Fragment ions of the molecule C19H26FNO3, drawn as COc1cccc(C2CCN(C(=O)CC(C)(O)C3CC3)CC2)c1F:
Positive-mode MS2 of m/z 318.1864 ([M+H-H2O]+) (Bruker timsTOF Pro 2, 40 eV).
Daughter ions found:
strong (>30%): 193.1028 139.0558
medium (5-30%): 208.1143 194.1009 178.0795 165.0714 164.0635 163.0555 162.0839 161.0767 158.0736 153.0715 151.0561 147.0603 146.0530 109.0450
weak (<5%): 176.0642 173.0968 125.0396 123.0612
